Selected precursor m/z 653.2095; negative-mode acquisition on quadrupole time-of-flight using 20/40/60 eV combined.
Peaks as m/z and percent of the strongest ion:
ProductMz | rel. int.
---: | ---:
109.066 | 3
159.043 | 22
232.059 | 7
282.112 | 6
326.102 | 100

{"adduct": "[2M-H]-", "formula": "C16H16F3NO3", "smiles": "O=C(O)CN(Cc1ccc(C(F)(F)F)cc1)C(=O)C1CC=CC1"}
